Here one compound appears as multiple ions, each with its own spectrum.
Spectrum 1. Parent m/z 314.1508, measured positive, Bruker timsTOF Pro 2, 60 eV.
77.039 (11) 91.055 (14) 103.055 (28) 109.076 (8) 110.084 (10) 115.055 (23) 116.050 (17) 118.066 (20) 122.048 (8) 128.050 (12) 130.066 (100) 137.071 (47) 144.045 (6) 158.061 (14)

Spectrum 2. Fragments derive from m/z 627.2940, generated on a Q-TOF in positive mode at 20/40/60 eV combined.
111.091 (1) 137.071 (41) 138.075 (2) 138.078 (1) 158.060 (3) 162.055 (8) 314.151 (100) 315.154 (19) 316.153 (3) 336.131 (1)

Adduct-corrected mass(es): 313.1435 from 314.1508 as [M+H]+; 313.1434 from 627.2940 as [2M+H]+.
- Give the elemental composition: C17H19N3O3
- Note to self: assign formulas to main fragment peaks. from the [2M+H]+ precursor, 314.151 C17H20N3O3+, 162.055 C9H8NO2+, 158.060 C10H8NO+, 137.071 C7H9N2O+
- Structural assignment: Cc1nn(C)c(C)c1C(=O)N1CC(CC(=O)O)c2ccccc21
- Identify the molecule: 2-[1-(1,3,5-trimethyl-1H-pyrazole-4-carbonyl)-2,3-dihydro-1H-indol-3-yl]acetic acid
